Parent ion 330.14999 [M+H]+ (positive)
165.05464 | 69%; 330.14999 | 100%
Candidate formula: C19H20FNO3. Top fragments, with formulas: 165.05464 C9H9O3+. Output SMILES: COc1cccc(OC)c1C(=O)N1CCC(c2cccc(F)c2)C1. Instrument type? Orbitrap ID-X. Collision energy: NCE 15%.
